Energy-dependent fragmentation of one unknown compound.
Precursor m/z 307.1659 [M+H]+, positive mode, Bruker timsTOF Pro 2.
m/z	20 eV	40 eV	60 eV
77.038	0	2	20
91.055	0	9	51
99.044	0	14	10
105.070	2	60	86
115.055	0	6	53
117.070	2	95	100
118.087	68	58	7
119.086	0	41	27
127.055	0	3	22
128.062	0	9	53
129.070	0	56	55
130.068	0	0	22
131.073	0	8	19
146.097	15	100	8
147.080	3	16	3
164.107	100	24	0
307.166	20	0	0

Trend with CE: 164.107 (C10H14NO+) dominant early, 117.070 (C9H9+) dominant late.
1. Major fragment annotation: 164.107 C10H14NO+, 147.080 C10H11O+, 146.097 C10H12N+, 131.073 C9H9N+, 129.070 C10H9+, 128.062 C10H8+, 127.055 C10H7+, 119.086 C9H11+
2. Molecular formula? C16H22N2O4
3. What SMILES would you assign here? O=C(NCC1COCCO1)NCC1Cc2ccccc2CO1
